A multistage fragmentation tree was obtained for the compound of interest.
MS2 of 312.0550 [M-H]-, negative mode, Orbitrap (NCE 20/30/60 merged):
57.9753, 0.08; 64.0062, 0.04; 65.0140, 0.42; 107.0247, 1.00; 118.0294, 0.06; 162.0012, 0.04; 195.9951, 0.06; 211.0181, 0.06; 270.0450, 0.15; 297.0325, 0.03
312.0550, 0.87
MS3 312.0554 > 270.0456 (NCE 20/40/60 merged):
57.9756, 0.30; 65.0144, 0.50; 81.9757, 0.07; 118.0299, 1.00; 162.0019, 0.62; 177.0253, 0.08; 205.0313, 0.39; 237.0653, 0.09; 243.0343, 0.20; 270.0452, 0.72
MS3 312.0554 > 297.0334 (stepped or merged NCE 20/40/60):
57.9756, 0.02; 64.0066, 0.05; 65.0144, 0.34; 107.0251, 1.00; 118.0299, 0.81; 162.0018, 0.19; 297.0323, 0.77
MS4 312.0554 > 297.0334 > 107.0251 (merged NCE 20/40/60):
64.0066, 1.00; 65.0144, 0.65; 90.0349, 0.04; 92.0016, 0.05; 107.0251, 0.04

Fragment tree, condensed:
C14H10N5O2S- -(C2H2O)-> C12H8N5OS-
C14H10N5O2S- -(CH3)-> C13H7N5O2S-
- Provide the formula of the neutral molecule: C14H11N5O2S
- Report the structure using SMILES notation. COc1ccc(-c2nnc3sc(-c4cnoc4C)nn23)cc1
- Which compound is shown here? methyl 4-[6-(5-methyl-4-isoxazolyl)[1,2,4]triazolo[3,4-b][1,3,4]thiadiazol-3-yl]phenyl ether
